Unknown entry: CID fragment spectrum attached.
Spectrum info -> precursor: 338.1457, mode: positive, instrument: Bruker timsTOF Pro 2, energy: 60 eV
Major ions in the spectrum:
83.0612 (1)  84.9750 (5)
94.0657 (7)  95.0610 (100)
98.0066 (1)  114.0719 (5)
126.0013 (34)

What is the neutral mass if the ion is [M+H]+? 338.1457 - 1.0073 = 337.1384 Da.
Mass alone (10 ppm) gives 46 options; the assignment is C15H20FN5OS, error +3.5 ppm, RDBE 8.
Candidate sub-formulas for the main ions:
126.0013 C5H4NOS+, loss of C10H17FN4
114.0719 C6H9FN+, loss of C9H12N4OS
Pieces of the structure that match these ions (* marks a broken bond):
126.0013 *C(=O)c1csnc1C
114.0719 *CC1CC(F)CN1C*
Best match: Cc1nscc1C(=O)NCC1CC(F)CN1Cc1nccn1C [C15H20FN5OS]
